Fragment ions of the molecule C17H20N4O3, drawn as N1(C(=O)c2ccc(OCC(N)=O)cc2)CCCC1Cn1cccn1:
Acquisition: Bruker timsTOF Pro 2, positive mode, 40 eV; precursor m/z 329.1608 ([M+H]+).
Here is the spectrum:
Abundant: [121.029 [C7H5O2+], 178.050 [C9H8NO3+], 261.124 [C14H17N2O3+]]
Less abundant: [120.045 [C7H6NO+], 203.095, 204.102 [C12H14NO2+]]
Low abundance: [93.034 [C6H5O+]]
CCS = 184.1
